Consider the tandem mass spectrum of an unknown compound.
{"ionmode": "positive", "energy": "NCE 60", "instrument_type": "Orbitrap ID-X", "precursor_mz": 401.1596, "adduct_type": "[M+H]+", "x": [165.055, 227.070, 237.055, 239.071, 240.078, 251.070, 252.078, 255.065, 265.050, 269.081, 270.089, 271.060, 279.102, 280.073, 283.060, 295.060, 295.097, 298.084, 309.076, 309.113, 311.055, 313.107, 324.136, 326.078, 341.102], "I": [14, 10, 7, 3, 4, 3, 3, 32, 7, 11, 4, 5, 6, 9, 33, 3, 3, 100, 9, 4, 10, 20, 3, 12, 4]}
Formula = C22H24O7
Name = Heteroclitin G
Smiles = COC1=C(OC)C(=O)C23C(=C1)CC(C)C2(C)C(O)c1cc2c(c(OC)c13)OCO2
